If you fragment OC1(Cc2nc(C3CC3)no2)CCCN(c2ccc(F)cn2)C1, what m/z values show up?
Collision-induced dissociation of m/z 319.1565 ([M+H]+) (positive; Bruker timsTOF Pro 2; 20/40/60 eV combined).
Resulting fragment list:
MEDIUM (5-30%): m/z 96.0266; 151.0673; 165.0835; 189.0863; 195.0938; 217.0785; 234.1045
TALL (30-100%): m/z 125.0525; 191.0989; 206.1099; 301.1471; 319.1577
